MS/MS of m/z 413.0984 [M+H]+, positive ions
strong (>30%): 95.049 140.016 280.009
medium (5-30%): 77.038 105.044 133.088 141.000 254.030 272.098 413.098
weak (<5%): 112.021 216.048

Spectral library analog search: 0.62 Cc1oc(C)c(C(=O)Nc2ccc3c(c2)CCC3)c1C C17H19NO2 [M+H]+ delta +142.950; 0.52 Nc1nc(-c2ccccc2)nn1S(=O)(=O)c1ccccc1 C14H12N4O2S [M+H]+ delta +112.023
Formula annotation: C21H20N2O3S2
The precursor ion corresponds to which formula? C21H21N2O3S2+
Characteristic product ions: 77.038 = phenyl
Predicted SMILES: CN(c1ccsc1C(=O)Nc1ccc2c(c1)CCC2)S(=O)(=O)c1ccccc1
Instrument: Orbitrap ID-X
Collision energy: stepped or merged NCE 15/20/60
